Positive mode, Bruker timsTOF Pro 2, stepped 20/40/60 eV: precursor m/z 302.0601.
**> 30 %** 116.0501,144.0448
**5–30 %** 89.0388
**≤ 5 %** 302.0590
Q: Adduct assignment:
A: [M+H]+
Q: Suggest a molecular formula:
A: C14H11N3O3S
Q: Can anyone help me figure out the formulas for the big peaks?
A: 144.0448 C9H6NO+; 116.0501 C8H6N+
Q: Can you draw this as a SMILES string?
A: O=C(O)c1csc(CNC(=O)c2cccc3cc[nH]c23)n1
